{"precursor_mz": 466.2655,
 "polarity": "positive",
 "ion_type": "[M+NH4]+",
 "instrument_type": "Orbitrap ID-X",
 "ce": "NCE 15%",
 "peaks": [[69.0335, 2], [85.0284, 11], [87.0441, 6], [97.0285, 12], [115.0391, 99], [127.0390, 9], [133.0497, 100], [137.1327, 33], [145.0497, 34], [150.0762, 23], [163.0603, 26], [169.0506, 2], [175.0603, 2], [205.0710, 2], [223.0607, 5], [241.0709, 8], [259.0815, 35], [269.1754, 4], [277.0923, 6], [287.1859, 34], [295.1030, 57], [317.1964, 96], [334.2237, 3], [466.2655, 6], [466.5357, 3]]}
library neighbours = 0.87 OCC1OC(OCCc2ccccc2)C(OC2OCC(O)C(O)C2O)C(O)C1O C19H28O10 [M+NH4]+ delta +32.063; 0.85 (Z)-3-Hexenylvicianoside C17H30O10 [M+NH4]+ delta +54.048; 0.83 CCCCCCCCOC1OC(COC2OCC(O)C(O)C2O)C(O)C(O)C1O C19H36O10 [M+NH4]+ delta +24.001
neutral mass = 448.2308
formula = C21H36O10
fragments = 317.1964 C16H29O6+, 295.1030 C11H19O9+, 287.1859 C15H27O5+, 259.0815 C11H15O7+, 145.0497 C6H9O4+, 137.1327 C10H17+, 133.0497 C5H9O4+, 115.0391 C5H7O3+
class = Lipids and lipid-like molecules > Prenol lipids > Terpene glycosides
smiles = CC1(C)C2CCC(COC3OC(COC4OCC(O)(CO)C4O)C(O)C(O)C3O)C1C2
